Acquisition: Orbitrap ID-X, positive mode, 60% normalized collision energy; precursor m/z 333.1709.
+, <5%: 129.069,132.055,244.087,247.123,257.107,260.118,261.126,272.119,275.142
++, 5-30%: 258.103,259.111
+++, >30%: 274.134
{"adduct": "[M+H]+", "formula": "C20H20N4O", "smiles": "c12ccccc1n(C)c1nc(-c3ccc(C)cc3)c(CCC(N)=O)n21"}
